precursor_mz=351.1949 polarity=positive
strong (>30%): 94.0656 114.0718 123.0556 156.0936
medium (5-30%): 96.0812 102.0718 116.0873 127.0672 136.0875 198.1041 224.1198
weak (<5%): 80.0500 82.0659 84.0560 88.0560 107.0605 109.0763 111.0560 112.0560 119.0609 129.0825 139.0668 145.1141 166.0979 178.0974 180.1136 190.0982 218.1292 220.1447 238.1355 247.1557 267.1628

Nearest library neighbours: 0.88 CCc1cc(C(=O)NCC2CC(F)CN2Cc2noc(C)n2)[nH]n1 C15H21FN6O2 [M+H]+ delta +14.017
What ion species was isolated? [M+H]+
Formulas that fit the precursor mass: C16H23FN6O2 (+2.8 ppm), C21H25F3O (+5.3 ppm), C13H27FN6O2S (-6.9 ppm), C24H24F2 (+8.6 ppm); 43 CHNOPSFCl formulas within 10 ppm
Best-fit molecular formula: C16H23FN6O2
Assign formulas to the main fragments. 224.1198 C11H15FN3O+; 198.1041 C9H13FN3O+; 156.0936 C7H11FN3+; 136.0875 C7H10N3+; 123.0556 C6H7N2O+; 114.0718 C6H9FN+; 102.0718 C5H9FN+; 94.0656 C6H8N+
Predicted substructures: amide, tertiary amine, pyrrolidine, pyrazole
Inferred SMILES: C1C(F)CN(Cc2noc(C)n2)C1CN(C)C(=O)c1cc(CC)n[nH]1
Which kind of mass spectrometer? Bruker timsTOF Pro 2
Which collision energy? 40 eV
Collision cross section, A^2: 182.5
